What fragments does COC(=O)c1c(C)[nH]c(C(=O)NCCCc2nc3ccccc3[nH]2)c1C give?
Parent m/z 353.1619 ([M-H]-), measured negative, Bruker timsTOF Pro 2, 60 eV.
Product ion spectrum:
# Mass,rel. int.,Annotation
174.1036,1.00,C10H12N3-
172.0898,0.02,C10H10N3-
157.0766,0.39,C10H9N2-
152.0721,0.04,C8H10NO2-
145.0773,0.06,C9H9N2-
145.0745,0.02,
143.0614,0.26,C9H7N2-
137.0483,0.05,
131.0618,0.03,C8H7N2-
130.0541,0.75,C8H6N2-
122.0609,0.02,C7H8NO-
118.0521,0.02,
93.0584,0.21,C6H7N-
